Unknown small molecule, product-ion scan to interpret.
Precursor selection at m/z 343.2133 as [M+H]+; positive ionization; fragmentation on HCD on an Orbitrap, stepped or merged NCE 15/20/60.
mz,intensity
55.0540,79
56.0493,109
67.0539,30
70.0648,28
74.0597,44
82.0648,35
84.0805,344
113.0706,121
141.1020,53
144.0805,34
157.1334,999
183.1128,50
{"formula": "C19H26N4O2", "smiles": "CC(=O)N(C)C1CCN(C(=O)NCCc2cccc3[nH]ccc23)CC1"}
